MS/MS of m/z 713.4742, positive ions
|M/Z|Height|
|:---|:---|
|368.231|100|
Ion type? [2M+Na]+
Neutral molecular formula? C20H31N3O2
Label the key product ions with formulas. 368.231 C20H31N3NaO2+
Which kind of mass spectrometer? Bruker timsTOF Pro 2
CE: 20/40/60 eV combined
Collision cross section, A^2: 263.3
